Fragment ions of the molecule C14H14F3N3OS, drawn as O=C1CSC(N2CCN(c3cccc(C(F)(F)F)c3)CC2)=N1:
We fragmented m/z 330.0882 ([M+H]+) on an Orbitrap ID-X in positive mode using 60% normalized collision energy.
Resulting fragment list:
S (over 30%): m/z 88.021 115.032 143.027 188.068
M (5 to 30%): m/z 44.050 56.049 73.011 86.006 119.073 127.033 148.056 166.046 168.062 169.043 172.037 186.052
